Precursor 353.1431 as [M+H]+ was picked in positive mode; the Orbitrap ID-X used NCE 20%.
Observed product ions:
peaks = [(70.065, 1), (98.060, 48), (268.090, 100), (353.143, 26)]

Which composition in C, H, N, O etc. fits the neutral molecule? C19H20N4OS
Interpreted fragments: 268.090 C15H14N3S+, 98.060 C5H8NO+
Product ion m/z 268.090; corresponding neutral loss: C4H7NO
Q: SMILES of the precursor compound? c1nc(Nc2ccc(CN3CCCC3=O)cc2)c2cc(CC)sc2n1
